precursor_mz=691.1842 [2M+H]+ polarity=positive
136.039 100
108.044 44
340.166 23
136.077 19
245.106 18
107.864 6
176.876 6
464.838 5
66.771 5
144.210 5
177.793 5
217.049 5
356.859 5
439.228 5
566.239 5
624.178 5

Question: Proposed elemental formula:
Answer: C17H16ClN3O3
Question: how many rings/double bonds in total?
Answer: 11
Question: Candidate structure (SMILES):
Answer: O=C(Cn1ccccc1=O)NC1CCN(c2cccc(Cl)c2)C1=O
Question: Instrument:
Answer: Bruker timsTOF Pro 2
Question: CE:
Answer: 60 eV
Question: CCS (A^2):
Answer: 239.2
